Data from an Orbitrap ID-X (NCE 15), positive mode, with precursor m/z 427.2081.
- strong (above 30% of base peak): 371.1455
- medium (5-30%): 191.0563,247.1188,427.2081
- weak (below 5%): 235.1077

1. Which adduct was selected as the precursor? [M+H]+
2. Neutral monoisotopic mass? 426.2016
3. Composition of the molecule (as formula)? C21H26N6O4
4. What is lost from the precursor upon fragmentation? C4H8 (butene) to 371.1455
5. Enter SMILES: CC(C)(C)n1ncc2c(=O)n(CCC(=O)N3CCN(C(=O)c4ccco4)CC3)cnc21
